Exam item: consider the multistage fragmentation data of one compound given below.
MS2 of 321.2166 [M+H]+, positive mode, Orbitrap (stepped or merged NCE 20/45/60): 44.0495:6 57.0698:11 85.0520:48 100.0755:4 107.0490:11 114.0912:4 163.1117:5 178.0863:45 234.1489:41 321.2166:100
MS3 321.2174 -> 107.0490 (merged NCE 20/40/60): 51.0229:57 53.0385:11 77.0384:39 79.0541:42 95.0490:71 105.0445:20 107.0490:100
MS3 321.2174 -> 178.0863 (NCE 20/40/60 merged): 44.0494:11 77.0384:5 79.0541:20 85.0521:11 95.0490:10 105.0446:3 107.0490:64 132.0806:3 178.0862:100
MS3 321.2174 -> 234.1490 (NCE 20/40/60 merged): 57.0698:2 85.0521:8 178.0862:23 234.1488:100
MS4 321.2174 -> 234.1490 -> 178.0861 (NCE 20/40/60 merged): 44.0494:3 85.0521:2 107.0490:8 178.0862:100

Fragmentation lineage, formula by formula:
C18H29N2O3+ -(C11H22N2O2)-> C7H7O+
C18H29N2O3+ -(C8H17NO)-> C10H12NO2+
C18H29N2O3+ -(C4H9NO)-> C14H20NO2+ -(C4H8)-> C10H12NO2+
1. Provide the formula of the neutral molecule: C18H28N2O3
2. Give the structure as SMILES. CC(C)(C)c1ccc(OCC(=O)NCCN2CCOCC2)cc1
